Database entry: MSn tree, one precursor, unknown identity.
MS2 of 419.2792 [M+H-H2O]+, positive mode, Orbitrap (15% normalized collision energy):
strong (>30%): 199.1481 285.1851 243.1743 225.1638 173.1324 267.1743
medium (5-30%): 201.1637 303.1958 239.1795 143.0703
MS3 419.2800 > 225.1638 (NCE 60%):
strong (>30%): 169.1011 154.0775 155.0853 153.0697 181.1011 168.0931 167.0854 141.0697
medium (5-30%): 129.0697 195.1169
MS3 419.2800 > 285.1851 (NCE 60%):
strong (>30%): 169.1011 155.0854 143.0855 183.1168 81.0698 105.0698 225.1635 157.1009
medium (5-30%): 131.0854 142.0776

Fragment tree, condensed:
C25H39O5+ -(C8H18O5)-> C17H21+
C25H39O5+ -(C6H14O3)-> C19H25O2+
formula: C25H40O6
name: Simvastatin acid
smiles: C1=CC2=CC(C)CC(OC(=O)C(C)(C)CC)C2C(CCC(O)CC(O)CC(=O)O)C1C
